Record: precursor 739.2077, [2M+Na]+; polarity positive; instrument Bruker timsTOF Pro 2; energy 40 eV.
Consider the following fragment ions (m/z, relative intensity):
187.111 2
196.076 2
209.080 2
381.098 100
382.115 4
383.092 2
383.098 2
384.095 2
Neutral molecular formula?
C17H18N4O3S
Predicted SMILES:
CCOc1ccc(S(=O)(=O)Nc2ccn(Cc3ccccn3)n2)cc1
Which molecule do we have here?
4-ethoxy-N-{1-[(pyridin-2-yl)methyl]-1H-pyrazol-3-yl}benzene-1-sulfonamide
